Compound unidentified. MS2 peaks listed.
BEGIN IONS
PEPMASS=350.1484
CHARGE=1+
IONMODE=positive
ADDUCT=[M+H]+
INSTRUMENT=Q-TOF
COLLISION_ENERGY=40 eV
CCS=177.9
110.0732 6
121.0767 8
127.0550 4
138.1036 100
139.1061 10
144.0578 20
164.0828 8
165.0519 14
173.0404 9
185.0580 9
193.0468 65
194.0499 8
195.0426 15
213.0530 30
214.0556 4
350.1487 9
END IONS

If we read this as [M+H]+, the neutral should be 350.1484 - 1.0073 = 349.1411 Da.
Mass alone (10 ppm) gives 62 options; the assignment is C18H18F3N3O, error +2.7 ppm, RDBE 10.
Fragment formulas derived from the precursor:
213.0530 C11H8F3O+, loss of C7H11N3
195.0426 C11H6F3+, loss of C7H13N3O
193.0468 C11H7F2O+, loss of C7H12FN3
185.0580 C10H8F3+, loss of C8H11N3O
173.0404 C11H6FO+, loss of C7H13F2N3
Substructures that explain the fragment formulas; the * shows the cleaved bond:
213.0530 *C(=O)C1CC1c1ccccc1C(F)(F)F
185.0580 *C1CC1c1ccccc1C(F)(F)F
Everything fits Cn1nc2c(c1NC(=O)C1CC1c1ccccc1C(F)(F)F)CCC2, a C18H18F3N3O molecule.
